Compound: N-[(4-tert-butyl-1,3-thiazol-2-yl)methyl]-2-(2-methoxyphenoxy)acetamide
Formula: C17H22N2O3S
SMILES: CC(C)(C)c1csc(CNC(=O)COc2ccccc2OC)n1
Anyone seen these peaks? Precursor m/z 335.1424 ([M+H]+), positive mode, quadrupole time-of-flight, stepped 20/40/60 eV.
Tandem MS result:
       m/e     Height Annotation
  335.1432        100 C17H23N2O3S+
  154.0688         81   C8H12NS+
  122.0366         22    C7H6O2+
  113.0423         22
   99.0266         19
  169.0800         13  C8H13N2S+
  166.0325          8   C8H8NOS+
  121.0289          7    C7H5O2+
   93.0701          7      C7H9+
   77.0386          7      C6H5+
  181.0558          6  C9H11NOS+
  137.0600          6    C8H9O2+
Collision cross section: 180.3
